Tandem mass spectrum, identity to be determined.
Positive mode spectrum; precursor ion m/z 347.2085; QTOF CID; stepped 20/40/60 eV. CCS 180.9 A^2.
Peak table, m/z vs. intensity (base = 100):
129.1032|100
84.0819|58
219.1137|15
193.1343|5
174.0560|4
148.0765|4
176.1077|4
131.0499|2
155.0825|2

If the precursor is [M+H]+, then M = 347.2085 - 1.0073 = 346.2012 Da.
Q: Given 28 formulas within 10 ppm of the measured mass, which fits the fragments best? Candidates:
C11H26N10OS +0.1 ppm, 99%
C15H27FN4O4 -1.2 ppm, 100%
C18H26N4O3 +2.1 ppm, 100%
Rather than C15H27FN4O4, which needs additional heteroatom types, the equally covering C18H26N4O3 is selected (+2.1 ppm, RDBE 8).
Product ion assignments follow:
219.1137 C12H15N2O2+, loss of C6H12N2O
193.1343 C11H17N2O+, loss of C7H10N2O2
174.0560 C10H8NO2+, loss of C8H19N3O
129.1032 C6H13N2O+, loss of C12H14N2O2
84.0819 C5H10N+, loss of C13H17N3O3
Which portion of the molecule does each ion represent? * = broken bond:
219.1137 *C(=O)NCCc1cccc(C(=O)N(C)C)c1
193.1343 *NCCc1cccc(C(=O)N(C)C)c1
174.0560 *C(=O)NCCc1cccc(C(*)=O)c1
129.1032 *NC1CCCCNC1=O
Conclusion: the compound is CN(C)C(=O)c1cccc(CCNC(=O)NC2CCCCNC2=O)c1, formula C18H26N4O3.
